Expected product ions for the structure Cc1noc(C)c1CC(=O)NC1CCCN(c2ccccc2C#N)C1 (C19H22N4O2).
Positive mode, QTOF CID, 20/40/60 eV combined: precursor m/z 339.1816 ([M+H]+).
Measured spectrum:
(339.182 997) (221.129 264) (202.135 57) (185.108 1000) (169.079 81) (168.081 173) (167.074 91) (157.078 128) (156.075 44) (143.067 64) (131.062 99) (130.066 36) (129.046 138) (110.061 88) (84.082 40)
